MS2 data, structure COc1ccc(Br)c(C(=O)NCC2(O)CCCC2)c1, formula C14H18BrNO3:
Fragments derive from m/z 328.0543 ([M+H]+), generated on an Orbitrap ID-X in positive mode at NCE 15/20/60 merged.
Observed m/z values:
310.0437=100% C14H17BrNO2+,212.9547=91% C8H6BrO2+,124.0517=23% C7H8O2+,78.0461=15% C6H6+
81.0696=15% C6H9+,169.9362=10% C6H3BrO+,79.0540=7% C6H7+,108.0567=5% C7H8O+
202.9703=4%,172.9596=4% C6H6BrO+,171.9519=3% C6H5BrO+
